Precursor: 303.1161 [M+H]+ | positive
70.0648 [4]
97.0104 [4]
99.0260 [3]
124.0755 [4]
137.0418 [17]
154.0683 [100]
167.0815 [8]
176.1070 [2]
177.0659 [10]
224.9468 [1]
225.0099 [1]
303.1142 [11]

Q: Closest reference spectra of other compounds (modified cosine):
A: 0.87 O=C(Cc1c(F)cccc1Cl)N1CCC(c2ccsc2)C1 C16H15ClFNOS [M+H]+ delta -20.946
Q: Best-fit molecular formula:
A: C16H18N2O2S
Q: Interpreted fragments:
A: 177.0659 C9H9N2O2+, 154.0683 C8H12NS+, 137.0418 C8H9S+
Q: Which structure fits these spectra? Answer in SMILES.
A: C(NC(=O)Nc1cccc(OC)c1)C1(c2cccs2)CC1
Q: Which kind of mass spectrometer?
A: Orbitrap ID-X
Q: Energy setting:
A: NCE 20%
